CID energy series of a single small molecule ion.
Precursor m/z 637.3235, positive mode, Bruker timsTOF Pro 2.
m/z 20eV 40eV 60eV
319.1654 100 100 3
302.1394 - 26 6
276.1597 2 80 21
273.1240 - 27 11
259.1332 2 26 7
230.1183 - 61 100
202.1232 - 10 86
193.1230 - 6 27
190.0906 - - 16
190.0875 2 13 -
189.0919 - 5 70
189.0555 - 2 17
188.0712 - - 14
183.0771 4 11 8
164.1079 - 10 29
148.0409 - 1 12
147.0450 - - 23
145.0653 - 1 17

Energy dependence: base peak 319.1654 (C17H23N2O4+) at low CE -> 230.1183 (C14H16NO2+) at high CE.
- Precursor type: [2M+H]+
- Fragment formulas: 319.1654 C17H23N2O4+, 302.1394 C17H20NO4+, 276.1597 C16H22NO3+, 273.1240 C15H17N2O3+, 259.1332 C16H19O3+, 230.1183 C14H16NO2+, 202.1232 C13H16NO+, 190.0875 C11H12NO2+
- Anyone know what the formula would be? C17H22N2O4
- Elucidated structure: C(C)COc1ccc(C2NC(=O)NC(C)=C2C(=O)OCC)cc1
